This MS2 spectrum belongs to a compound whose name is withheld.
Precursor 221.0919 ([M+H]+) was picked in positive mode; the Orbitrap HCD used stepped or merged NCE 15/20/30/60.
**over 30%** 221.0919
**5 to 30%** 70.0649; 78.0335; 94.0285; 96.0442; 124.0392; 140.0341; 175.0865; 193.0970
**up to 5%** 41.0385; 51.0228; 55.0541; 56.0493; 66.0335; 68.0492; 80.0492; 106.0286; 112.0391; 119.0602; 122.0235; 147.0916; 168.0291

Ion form [M+H]+; neutral M computed as 221.0919 - 1.0073 = 220.0846.
3 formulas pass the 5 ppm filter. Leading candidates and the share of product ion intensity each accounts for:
C9H14F2N2S +0.2 ppm, 33%
C11H12N2O3 -0.8 ppm, 99%
C6H13ClN6O +3.1 ppm, 31%
Only C11H12N2O3 explains m/z 94.0285, assigning it to C5H4NO+; C9H14F2N2S does not.
Most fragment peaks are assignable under C11H12N2O3, so it is kept (-0.8 ppm, RDBE 7).
Product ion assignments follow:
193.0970 C10H13N2O2+, loss of carbon monoxide (CO)
175.0865 C10H11N2O+, loss of formic acid (or H2O + CO) (CH2O2)
147.0916 C9H11N2+, loss of C2H2O3
124.0392 C6H6NO2+, loss of C5H7NO
106.0286 C6H4NO+, loss of C5H9NO2
96.0442 C5H6NO+, loss of C6H7NO2
94.0285 C5H4NO+, loss of C6H9NO2
78.0335 C5H4N+, loss of C6H9NO3
70.0649 C4H8N+, loss of C7H5NO3; pyrrolinium (proline/pyrrolidine immonium)
Substructures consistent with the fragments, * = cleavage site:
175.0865 *c1cccc(C(=O)N2CCCC2)n1
124.0392 *c1cccc(C(=O)O)n1
96.0442 *C(=O)N1CCCC1
78.0335 *c1cccc(*)n1
Assigned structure O=C(O)c1cccc(C(=O)N2CCCC2)n1; molecular formula C11H12N2O3.
